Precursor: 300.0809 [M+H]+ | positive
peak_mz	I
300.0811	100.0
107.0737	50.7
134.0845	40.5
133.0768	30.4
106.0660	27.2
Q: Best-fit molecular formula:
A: C15H13N3O2S
Q: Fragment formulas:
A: 134.0845 C8H10N2+, 133.0768 C8H9N2+, 107.0737 C7H9N+, 106.0660 C7H8N+
Q: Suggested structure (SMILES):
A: c1ccc(C#N)cc1S(=O)(=O)Nc1ccc2c(c1)CCN2
Q: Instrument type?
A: Bruker timsTOF Pro 2
Q: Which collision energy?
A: 20/40/60 eV combined
Q: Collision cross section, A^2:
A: 162.2
